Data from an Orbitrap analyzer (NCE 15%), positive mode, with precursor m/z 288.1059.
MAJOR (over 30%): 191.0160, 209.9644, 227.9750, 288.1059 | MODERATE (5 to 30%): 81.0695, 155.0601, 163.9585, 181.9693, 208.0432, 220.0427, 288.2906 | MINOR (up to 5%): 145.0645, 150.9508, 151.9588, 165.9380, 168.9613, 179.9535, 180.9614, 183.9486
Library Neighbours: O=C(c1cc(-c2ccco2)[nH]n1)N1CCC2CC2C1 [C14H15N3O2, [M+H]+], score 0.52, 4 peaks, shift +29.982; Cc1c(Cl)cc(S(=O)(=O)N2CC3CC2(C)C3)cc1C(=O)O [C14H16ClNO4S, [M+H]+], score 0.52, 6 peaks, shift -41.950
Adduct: [M+H-H2O]+
Formula: C16H19NO3S
Smiles: O=S(=O)(NCC1(O)CCCC1)c1ccc2ccccc2c1
